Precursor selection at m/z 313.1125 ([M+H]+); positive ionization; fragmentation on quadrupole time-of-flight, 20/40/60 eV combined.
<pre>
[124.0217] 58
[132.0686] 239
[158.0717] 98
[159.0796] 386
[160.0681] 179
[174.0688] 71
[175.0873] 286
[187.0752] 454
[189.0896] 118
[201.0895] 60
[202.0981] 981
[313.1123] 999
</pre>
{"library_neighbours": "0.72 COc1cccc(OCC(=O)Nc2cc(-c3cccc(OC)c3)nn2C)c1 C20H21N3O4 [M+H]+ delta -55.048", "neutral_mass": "312.1045", "formula": "C16H16N4OS", "precursor_ion": "C16H17N4OS+", "fragments": "202.0981 C11H12N3O+, 201.0895 C11H11N3O+, 189.0896 C10H11N3O+, 187.0752 C10H9N3O+, 175.0873 C10H11N2O+, 158.0717 C9H8N3+, 132.0686 C8H8N2+, 124.0217 C6H6NS+", "smiles": "COc1ccc2nc(N3CCc4ncsc4C3)c(C)nc2c1"}
